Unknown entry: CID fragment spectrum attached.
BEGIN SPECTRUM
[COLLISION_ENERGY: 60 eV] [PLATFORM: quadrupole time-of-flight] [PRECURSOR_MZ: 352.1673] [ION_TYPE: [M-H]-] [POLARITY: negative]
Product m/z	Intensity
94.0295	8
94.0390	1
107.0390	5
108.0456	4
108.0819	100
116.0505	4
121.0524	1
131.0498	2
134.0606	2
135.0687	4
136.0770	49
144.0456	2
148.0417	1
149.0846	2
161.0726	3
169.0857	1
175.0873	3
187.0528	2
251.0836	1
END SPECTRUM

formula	C20H23N3O3
groups	amide, lactam, phenol, benzene ring, pyridine, piperazine
smiles	Cc1ccccc1C1C(=O)NCCN1C(=O)c1cc(O)nc(C(C)C)c1
name	4-[2-hydroxy-6-(propan-2-yl)pyridine-4-carbonyl]-3-(2-methylphenyl)piperazin-2-one
